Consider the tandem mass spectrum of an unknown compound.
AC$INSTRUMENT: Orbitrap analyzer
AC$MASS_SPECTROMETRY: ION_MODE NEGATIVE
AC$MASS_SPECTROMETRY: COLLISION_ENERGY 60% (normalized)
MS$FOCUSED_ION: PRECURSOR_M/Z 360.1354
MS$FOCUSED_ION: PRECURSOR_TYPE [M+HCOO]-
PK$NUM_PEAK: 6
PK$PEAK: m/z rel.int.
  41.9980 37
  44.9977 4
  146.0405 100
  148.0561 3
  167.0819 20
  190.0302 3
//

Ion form [M+HCOO]-; neutral M computed as 360.1354 - 44.9982 = 315.1372.
Mass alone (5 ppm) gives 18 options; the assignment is C17H18FN3O2, error -3.5 ppm, RDBE 10.
Can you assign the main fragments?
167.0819 C8H11N2O2-, loss of C10H8FNO2
146.0405 C9H5FN-, loss of C9H14N2O4
41.9980 CNO-, loss of C17H19FN2O3; cyanate
Rough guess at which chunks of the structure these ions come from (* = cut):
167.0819 *C(=O)NC1(C(N)=O)CCCCC1
146.0405 *c1cnc2ccc(F)cc2c1
Everything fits n1cc(C(=O)NC2(C(N)=O)CCCCC2)cc2cc(F)ccc12, a C17H18FN3O2 molecule.
